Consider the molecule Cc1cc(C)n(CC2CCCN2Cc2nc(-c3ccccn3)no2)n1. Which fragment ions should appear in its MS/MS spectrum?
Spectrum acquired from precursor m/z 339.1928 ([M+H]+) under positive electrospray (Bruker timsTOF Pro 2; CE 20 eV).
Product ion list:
| m/z | rel. int. | ion |
|---|---|---|
| 84.081 | 4 | C5H10N+ |
| 96.081 | 17 | C6H10N+ |
| 139.087 | 5 |  |
| 192.150 | 100 | C11H18N3+ |
| 243.124 | 7 | C13H15N4O+ |
| 339.193 | 26 | C18H23N6O+ |
